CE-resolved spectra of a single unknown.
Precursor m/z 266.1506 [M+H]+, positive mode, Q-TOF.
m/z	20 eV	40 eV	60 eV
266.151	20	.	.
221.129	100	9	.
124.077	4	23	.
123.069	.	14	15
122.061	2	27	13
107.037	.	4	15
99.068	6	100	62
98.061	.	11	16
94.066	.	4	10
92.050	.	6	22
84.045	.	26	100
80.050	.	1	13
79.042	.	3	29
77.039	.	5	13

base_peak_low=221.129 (C12H17N2O2+); base_peak_high=84.045 (C4H6NO+)
Q: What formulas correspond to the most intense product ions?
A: 221.129 C12H17N2O2+; 124.077 C7H10NO+; 123.069 C7H9NO+; 122.061 C7H8NO+; 107.037 C6H5NO+; 99.068 C5H9NO+; 98.061 C5H8NO+; 94.066 C6H8N+
Q: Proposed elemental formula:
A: C13H19N3O3
Q: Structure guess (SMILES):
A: COc1cccc(CN2CCOC(C)C2C(N)=O)n1
